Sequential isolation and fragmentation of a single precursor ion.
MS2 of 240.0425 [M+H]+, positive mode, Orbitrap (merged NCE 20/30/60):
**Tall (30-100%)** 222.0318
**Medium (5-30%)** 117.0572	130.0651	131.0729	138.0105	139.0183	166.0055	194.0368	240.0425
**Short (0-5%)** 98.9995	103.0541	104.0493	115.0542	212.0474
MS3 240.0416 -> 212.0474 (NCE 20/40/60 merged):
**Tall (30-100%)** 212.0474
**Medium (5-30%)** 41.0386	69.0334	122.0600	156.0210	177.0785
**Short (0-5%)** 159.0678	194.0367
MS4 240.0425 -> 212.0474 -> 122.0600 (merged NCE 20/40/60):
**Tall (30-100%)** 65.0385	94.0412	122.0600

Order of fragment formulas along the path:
C11H11ClNO3+ -(CO)-> C10H11ClNO2+ -(C3H3ClO)-> C7H8NO+
Question: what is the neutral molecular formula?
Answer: C11H10ClNO3
Question: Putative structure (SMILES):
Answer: O=C(O)c1cc(N2CCCC2=O)ccc1Cl
Question: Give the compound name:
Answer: 2-CHLORO-5-(2-OXOPYRROLIDIN-1-YL)BENZOIC ACID
